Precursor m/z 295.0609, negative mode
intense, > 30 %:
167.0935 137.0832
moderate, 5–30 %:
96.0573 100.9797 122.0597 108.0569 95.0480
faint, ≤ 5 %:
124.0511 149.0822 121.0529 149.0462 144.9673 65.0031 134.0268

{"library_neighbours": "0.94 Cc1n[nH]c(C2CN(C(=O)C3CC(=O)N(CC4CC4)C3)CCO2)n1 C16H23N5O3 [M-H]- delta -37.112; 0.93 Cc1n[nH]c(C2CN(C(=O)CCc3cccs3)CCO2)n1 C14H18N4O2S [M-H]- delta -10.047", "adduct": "[M-H]-", "neutral_mass": "296.0676", "formula": "C12H13ClN4O3", "fragments": "167.0935 C7H11N4O-; 137.0832 C6H9N4-; 122.0597 C7H8NO-; 100.9797 C4H2ClO-; 96.0573 C4H6N3-", "smiles": "Cc1n[nH]c(C2CN(C(=O)c3ccc(Cl)o3)CCO2)n1", "instrument": "Bruker timsTOF Pro 2", "collision_energy": "40 eV", "ccs": "166.6"}
